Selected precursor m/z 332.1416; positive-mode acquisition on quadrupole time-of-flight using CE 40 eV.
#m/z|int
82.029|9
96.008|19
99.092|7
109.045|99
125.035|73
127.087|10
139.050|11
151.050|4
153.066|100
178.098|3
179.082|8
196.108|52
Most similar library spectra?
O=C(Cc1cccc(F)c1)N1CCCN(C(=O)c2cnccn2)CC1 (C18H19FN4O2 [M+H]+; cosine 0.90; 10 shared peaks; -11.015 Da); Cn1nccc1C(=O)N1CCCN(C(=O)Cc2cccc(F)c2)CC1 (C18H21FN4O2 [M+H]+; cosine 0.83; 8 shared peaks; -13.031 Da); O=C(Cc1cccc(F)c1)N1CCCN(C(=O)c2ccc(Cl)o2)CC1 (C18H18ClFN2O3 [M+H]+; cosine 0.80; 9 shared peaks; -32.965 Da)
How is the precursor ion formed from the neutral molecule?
[M+H]+
Molecular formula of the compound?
C17H18FN3O3
Key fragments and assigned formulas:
153.066 C7H9N2O2+; 125.035 C5H5N2O2+; 109.045 C7H6F+
What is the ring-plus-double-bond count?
10
Predicted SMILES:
O=C(Cc1cccc(F)c1)N1CCCN(C(=O)c2ccon2)CC1
